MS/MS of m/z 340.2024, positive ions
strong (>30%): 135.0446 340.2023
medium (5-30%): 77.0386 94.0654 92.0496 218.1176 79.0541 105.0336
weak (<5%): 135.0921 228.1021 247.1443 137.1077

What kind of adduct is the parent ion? [M+H]+. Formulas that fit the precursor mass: C20H25N3O2 (+1.3 ppm), C13H22FN9O (+5.9 ppm), C14H30ClN3O4 (+7.8 ppm), C17H29N3O2S (-8.6 ppm); 29 CHNOPSFCl formulas within 10 ppm. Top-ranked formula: C20H25N3O2. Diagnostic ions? 77.0386 = phenyl. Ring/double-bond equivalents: 10. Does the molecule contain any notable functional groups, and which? tertiary amine; benzene ring; pyridine; pyrrolidine. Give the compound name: ({1-[(1,3-dioxaindan-4-yl)methyl]pyrrolidin-3-yl}methyl)(methyl)[(pyridin-3-yl)methyl]amine. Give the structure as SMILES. CN(Cc1cccnc1)CC1CCN(Cc2cccc3c2OCO3)C1. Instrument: Bruker timsTOF Pro 2. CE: 20/40/60 eV combined. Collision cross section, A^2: 173.3.
